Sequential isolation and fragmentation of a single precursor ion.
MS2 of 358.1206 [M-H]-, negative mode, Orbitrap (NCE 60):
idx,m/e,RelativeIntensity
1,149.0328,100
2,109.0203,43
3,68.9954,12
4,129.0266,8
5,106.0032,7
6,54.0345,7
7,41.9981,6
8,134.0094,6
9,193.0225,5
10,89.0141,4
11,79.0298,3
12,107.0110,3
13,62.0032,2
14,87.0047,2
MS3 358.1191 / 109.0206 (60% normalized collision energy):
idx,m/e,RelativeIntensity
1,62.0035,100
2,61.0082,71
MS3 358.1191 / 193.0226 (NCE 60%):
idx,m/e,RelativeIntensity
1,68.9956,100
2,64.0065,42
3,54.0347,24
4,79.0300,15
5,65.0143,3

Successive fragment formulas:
C16H19F3N3OS-, minus C11H17F2NOS gives C5H2FN2-
Determine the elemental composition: C16H20F3N3OS. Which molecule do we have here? Penthiopyrad. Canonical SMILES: C(C)(CC(C)C)c1sccc1NC(=O)c1cn(C)nc1C(F)(F)F.
